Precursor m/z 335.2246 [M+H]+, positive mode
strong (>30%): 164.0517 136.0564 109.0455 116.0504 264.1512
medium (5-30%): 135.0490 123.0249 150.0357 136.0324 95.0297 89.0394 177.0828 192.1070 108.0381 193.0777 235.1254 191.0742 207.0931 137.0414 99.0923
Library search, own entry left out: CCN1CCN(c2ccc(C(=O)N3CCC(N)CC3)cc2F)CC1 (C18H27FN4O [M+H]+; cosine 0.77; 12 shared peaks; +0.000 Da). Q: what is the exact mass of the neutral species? 334.2169. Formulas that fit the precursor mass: C18H27FN4O (+1.3 ppm), C17H31FO5 (+5.3 ppm), C18H30N4S (-5.4 ppm), C11H24F2N10 (+5.9 ppm); 19 CHNOPSFCl formulas within 10 ppm. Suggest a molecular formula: C18H27FN4O. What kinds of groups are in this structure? amide, primary amine, tertiary amine, aniline nitrogen, benzene ring, piperazine, pyrrolidine. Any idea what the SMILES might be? CCN1CCN(c2ccc(C(=O)N3CCC(CN)C3)cc2F)CC1. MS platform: Bruker timsTOF Pro 2. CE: 60 eV. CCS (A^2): 194.9.
